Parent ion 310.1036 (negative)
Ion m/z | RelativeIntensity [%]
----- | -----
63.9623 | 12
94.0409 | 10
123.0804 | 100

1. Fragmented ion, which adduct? [M-H]-
2. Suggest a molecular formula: C14H18FN3O2S
3. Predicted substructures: sulfonamide, benzene ring, pyrazole, aryl fluoride
4. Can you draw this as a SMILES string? CCCc1cc(NS(=O)(=O)Cc2ccc(C)c(F)c2)n[nH]1
5. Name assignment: 1-(3-fluoro-4-methylphenyl)-N-(5-propyl-1H-pyrazol-3-yl)methanesulfonamide
6. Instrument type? Bruker timsTOF Pro 2
7. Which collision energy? 40 eV
8. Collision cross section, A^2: 171.5
